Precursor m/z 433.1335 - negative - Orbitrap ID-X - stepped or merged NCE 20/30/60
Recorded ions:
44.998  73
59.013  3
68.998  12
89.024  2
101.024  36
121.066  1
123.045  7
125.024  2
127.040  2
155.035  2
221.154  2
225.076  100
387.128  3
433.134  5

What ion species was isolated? [M+HCOO]-. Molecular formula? C17H24O10. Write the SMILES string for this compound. COC(=O)C1=COC(OC2OC(CO)C(O)C(O)C2O)C2C(C)C(=O)CC12. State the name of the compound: 7-Ketologanin.
